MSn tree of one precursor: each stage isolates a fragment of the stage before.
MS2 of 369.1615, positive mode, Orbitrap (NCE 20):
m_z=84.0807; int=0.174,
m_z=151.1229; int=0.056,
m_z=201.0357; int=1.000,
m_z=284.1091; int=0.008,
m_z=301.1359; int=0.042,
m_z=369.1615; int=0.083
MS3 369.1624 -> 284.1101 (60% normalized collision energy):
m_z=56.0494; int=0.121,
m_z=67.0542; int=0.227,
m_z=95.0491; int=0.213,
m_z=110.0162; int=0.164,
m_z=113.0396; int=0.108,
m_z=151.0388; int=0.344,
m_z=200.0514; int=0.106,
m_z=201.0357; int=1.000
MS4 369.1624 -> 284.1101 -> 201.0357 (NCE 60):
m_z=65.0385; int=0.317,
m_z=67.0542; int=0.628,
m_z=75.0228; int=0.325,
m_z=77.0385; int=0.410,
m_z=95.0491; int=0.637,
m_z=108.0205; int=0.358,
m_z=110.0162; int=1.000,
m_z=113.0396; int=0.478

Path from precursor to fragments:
C18H23F2N2O4+ -(C4H7NO)-> C14H16F2NO3+ -(C5H9N)-> C9H7F2O3+
1. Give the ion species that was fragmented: [M+H]+
2. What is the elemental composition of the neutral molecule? C18H22F2N2O4
3. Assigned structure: COc1ccc(C(=O)N2CCC(NC(=O)C3CC3)CC2)cc1OC(F)F
